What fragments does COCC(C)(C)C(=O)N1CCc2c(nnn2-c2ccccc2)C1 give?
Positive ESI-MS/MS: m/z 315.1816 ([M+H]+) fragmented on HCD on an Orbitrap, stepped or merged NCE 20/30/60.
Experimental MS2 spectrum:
55.0543 610
87.0804 999
109.0401 144
129.0702 110
145.0767 175
156.0808 685
214.0978 598
315.1816 206
